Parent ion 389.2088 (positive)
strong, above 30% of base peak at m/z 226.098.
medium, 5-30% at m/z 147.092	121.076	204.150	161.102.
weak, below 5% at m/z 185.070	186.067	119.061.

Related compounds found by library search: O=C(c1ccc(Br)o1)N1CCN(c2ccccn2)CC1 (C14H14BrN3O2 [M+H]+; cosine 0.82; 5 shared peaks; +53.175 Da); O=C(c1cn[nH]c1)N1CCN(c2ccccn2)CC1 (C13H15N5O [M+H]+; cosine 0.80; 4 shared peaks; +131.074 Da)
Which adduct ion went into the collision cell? [M+H]+
What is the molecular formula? C22H24N6O
Q: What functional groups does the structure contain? tertiary amine, benzene ring, pyridine, piperazine, furan, pyrimidine
Compound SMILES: CC(CN1CCN(c2ccccn2)CC1)Nc1ncnc2c1oc1ccccc12
MS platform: Bruker timsTOF Pro 2
CE: 40 eV
Collision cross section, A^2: 198.6
